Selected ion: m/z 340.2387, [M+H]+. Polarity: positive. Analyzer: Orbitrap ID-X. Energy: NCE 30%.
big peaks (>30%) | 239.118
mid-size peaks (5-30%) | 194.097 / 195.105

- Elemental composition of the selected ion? C21H30N3O+
- Major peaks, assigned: 239.118 C15H15N2O+; 195.105 C14H13N+; 194.097 C14H12N+
- Assign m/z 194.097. C14H12N+
- Determine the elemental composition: C21H29N3O
- What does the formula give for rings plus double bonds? 9
- What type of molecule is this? Pheniramines
- Resolved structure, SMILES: CC(C)N(CCC(C(N)=O)(c1ccccc1)c1ccccn1)C(C)C
- Any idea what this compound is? disopyramide
